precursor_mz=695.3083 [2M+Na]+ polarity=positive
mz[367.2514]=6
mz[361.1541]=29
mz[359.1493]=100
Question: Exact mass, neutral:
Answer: 336.1586
Question: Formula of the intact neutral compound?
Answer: C19H20N4O2
Question: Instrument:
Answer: Bruker timsTOF Pro 2
Question: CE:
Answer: stepped 20/40/60 eV
Question: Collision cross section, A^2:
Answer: 247.5
